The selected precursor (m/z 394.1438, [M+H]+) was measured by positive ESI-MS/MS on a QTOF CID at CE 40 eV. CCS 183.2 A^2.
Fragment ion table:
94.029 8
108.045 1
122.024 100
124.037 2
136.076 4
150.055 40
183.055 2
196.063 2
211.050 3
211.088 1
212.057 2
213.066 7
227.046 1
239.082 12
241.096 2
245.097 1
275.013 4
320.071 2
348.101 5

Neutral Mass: 393.1358
Precursor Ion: C18H24N3O5S+
Formula: C18H23N3O5S
Groups: amide; sulfonamide; benzene ring; pyridine
Smiles: CCOc1ccc(NC(=O)c2cccnc2OCC)cc1S(=O)(=O)N(C)C
